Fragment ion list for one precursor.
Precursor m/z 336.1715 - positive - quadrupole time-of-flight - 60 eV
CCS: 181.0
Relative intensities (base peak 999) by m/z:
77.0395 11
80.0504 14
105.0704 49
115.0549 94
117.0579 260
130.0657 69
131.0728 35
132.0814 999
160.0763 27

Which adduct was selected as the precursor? [M+H]+
Precursor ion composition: C20H22N3O2+
Major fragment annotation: 132.0814 C9H10N+, 130.0657 C9H8N+, 117.0579 C8H7N+, 115.0549 C9H7+, 105.0704 C8H9+
m/z 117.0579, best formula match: C8H7N+
Identify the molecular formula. C20H21N3O2
Calc. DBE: 12
Which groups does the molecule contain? amide, lactam, benzene ring, pyridine, pyrrolidine
What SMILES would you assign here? O=C1CCc2ccccc2N1CC(=O)N1CCCC1c1cccnc1
Best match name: 1-{2-oxo-2-[2-(pyridin-3-yl)pyrrolidin-1-yl]ethyl}-1,2,3,4-tetrahydroquinolin-2-one
